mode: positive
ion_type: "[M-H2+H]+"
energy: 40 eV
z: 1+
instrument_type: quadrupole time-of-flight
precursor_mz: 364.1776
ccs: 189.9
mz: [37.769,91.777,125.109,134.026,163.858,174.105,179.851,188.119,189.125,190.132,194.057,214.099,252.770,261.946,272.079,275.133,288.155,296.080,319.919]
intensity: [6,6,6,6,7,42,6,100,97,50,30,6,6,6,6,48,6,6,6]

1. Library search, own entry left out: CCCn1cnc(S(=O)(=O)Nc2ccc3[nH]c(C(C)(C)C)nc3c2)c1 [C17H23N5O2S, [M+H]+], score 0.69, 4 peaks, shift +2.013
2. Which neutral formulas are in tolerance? C20H23N5O2 (+2.2 ppm), C12H27N7O4S (+4.0 ppm), C15H24ClN9 (+4.5 ppm); 40 CHNOPSFCl formulas within 10 ppm
3. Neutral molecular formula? C20H23N5O2
4. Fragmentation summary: 214.099 C12H12N3O+; 188.119 C11H14N3+; 174.105 C10H12N3+
5. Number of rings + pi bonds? 12
6. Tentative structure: COc1ccccc1-c1noc(C2CCN(c3cc(C)nc(C)n3)CC2)n1
